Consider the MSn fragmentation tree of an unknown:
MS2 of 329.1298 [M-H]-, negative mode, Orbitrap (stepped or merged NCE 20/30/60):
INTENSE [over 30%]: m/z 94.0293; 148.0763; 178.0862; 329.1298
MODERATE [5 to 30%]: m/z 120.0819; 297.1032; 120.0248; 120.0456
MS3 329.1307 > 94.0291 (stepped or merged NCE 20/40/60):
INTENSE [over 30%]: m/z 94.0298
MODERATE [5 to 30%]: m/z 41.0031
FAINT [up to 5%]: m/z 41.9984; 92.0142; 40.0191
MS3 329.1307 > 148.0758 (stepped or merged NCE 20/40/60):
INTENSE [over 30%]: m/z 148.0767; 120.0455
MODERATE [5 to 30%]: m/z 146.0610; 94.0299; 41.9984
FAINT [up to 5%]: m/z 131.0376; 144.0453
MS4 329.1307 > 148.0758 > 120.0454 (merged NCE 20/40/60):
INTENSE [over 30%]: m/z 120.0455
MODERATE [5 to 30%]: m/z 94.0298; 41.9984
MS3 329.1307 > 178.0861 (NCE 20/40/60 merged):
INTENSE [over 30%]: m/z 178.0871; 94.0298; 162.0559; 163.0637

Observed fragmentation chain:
C18H18FN2O3- -(C13H14FNO2)-> C5H4NO-
C18H18FN2O3- -(C9H8FNO2)-> C9H10NO- -(C2H4)-> C7H6NO-
C18H18FN2O3- -(C8H6FNO)-> C10H12NO2-
{"formula": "C18H19FN2O3", "smiles": "O(C)c1cc(=O)n2c(c1C(=O)NCc1ccc(F)cc1)CCCC2"}
